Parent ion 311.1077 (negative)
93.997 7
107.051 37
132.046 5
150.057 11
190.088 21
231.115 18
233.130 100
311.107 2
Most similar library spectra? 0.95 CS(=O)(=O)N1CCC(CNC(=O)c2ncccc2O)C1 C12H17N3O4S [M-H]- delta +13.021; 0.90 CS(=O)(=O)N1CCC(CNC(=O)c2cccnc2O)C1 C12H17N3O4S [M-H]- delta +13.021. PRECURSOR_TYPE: [M-H]-. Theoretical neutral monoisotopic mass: 312.1144. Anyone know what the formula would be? C14H20N2O4S. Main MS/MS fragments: 233.130 C13H17N2O2-, 231.115 C13H15N2O2-, 190.088 C11H12NO2-, 150.057 C8H8NO2-, 107.051 C7H7O-. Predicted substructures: amide; phenol; sulfonamide; benzene ring; pyrrolidine. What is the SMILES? C1(CNC(=O)c2ccc(C)cc2O)CCN(S(C)(=O)=O)C1. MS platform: Bruker timsTOF Pro 2. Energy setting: 40 eV. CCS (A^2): 169.3.
